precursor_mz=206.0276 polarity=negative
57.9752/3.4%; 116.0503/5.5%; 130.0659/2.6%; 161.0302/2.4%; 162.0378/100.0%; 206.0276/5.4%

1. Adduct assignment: [M-H]-
2. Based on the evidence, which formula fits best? C10H9NO2S
3. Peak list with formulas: 162.0378 C9H8NS-
4. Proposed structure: Cc1ccnc2sc(C(=O)O)c(C)c12
5. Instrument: Orbitrap ID-X
6. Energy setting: stepped or merged NCE 15/20/60
